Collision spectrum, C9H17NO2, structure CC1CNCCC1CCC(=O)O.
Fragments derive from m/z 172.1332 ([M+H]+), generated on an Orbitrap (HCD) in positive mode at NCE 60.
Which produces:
m/z	相対強度	帰属
41.0384	22	C3H5+
43.0177	16	C2H3O+
44.0493	22	C2H6N+
53.0383	11	C4H5+
55.0540	75	C4H7+
56.0492	29	C3H6N+
58.0649	17	C3H8N+
67.0539	100	C5H7+
69.0695	23	C5H9+
70.0648	24	C4H8N+
71.0488	21	C4H7O+
79.0539	16	C6H7+
81.0696	22	C6H9+
84.0441	14
95.0852	41	C7H11+
98.0961	12	C6H12N+
